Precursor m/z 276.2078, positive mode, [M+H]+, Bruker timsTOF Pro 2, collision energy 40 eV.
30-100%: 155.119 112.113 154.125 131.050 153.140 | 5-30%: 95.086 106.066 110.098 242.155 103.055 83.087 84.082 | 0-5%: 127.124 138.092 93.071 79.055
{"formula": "C16H25N3O", "smiles": "CC1CCCN(C(=O)CC(N)c2ccccc2)C1CN"}
